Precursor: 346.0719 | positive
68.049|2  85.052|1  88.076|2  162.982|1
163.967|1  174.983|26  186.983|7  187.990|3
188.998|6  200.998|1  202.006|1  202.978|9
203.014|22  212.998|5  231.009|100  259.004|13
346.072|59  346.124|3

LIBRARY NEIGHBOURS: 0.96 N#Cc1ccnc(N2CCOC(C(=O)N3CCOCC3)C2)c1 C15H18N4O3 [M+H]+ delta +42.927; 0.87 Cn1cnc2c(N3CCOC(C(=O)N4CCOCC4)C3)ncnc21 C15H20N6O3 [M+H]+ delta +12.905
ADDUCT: [M+H]+
FORMULA: C14H17Cl2N3O3
SMILES: C(=O)(C1CN(c2ncc(Cl)cc2Cl)CCO1)N1CCOCC1
INSTRUMENT: Orbitrap ID-X
COLLISION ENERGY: merged NCE 20/30/60
